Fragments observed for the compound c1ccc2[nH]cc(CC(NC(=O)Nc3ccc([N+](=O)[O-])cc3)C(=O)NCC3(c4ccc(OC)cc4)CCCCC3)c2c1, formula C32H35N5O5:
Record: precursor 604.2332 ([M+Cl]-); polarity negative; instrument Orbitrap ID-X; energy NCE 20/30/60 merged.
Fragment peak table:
    (111.019;4)
    (137.035;34)
    (300.146;5)
    (301.154;56)
    (333.145;3)
    (430.212;100)
    (568.255;4)
    (604.232;3)
